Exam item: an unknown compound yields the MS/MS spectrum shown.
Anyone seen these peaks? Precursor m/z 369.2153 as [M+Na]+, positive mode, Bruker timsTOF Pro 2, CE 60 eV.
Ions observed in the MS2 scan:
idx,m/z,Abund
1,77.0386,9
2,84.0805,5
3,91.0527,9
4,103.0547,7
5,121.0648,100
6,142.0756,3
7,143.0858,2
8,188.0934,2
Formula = C20H30N2O3
Smiles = CCCOc1ccc(CNC(=O)C2CCCCN2C(=O)CC)c(C)c1
Name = N-[(2-methyl-4-propoxyphenyl)methyl]-1-propanoylpiperidine-2-carboxamide
